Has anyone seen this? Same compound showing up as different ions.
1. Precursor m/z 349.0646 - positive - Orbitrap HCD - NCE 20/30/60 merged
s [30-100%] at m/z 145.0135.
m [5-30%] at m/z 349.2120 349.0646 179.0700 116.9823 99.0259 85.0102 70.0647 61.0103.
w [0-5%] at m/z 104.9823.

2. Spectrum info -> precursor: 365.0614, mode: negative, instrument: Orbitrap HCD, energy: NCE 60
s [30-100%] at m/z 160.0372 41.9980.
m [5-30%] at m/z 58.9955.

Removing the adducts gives 366.0679 from 349.0646 as [M+H-H2O]+, 366.0687 from 365.0614 as [M-H]-.
Q: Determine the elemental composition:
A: C14H17F3N2O2S2
Q: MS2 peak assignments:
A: from the [M+H-H2O]+ precursor, 145.0135 C6H9S2+, 116.9823 C4H5S2+, 99.0259 C5H7S+, 85.0102 C4H5S+, 70.0647 C4H8N+
Q: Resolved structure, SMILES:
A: c1(C(F)(F)F)ccc(NC(=O)NCC2(O)CSCCSC2)cc1
